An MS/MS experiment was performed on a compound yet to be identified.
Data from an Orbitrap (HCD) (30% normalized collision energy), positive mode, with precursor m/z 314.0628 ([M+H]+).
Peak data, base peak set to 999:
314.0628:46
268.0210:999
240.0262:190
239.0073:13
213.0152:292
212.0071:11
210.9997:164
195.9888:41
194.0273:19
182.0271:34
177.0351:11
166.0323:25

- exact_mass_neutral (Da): 313.0555
- Elemental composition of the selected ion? C12H16N3O3S2+
- Base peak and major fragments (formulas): 268.0210 C10H10N3O2S2+; 240.0262 C9H10N3OS2+; 213.0152 C8H9N2OS2+; 210.9997 C8H7N2OS2+; 195.9888 C8H6NOS2+
- Can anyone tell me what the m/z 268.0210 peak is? C10H10N3O2S2+
- In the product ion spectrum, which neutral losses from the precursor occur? C2H6O (ethanol) to 268.0210; C3H6O2 (C3H6O2 (methyl acetate or propionic acid)) to 240.0262
- Which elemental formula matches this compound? C12H15N3O3S2
- Degrees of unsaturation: 7
- Key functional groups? ester; thioether; thiophene; pyrimidine
- Structure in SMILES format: Nn1c(SCC(=O)OCC)nc2sc(C)c(C)c2c1=O
- What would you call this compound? ethyl [(3-amino-5,6-dimethyl-4-oxo-3,4-dihydrothieno[2,3-d]pyrimidin-2-yl)sulfanyl]acetate
